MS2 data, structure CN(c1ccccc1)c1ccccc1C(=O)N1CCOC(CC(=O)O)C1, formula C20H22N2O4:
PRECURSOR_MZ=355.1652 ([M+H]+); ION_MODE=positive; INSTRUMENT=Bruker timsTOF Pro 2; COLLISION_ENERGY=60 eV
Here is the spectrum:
    {166.0659, 21} "C12H8N+"
    {167.0734, 236} "C12H9N+"
    {180.0811, 34} "C13H10N+"
    {195.0686, 999} "C13H9NO+"
    {209.0833, 24}
    {210.0919, 332} "C14H12NO+"
